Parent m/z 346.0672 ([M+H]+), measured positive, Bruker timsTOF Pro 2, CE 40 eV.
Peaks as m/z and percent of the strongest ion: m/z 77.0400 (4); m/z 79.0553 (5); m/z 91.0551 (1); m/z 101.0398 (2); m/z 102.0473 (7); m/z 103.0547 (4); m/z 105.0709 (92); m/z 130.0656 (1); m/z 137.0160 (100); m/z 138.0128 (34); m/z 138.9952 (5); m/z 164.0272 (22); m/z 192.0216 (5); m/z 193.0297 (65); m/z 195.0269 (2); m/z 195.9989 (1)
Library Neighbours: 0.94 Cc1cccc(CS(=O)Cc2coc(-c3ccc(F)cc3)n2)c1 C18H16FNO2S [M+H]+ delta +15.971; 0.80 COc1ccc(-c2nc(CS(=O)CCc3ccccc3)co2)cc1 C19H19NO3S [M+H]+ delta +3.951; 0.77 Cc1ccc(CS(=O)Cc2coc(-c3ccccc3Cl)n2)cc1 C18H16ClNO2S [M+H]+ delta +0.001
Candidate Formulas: C12H11F3N5O2P (-0.9 ppm), C18H16ClNO2S (+2.6 ppm), C11H15F3NO6P (+2.9 ppm), C13H10F3N3O5 (+7.7 ppm), C11H21FNO4PS2 (-10.0 ppm); 106 CHNOPSFCl formulas within 10 ppm
Formula: C18H16ClNO2S
Precursor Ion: C18H17ClNO2S+
Smiles: Cc1cccc(CS(=O)Cc2coc(-c3ccccc3Cl)n2)c1
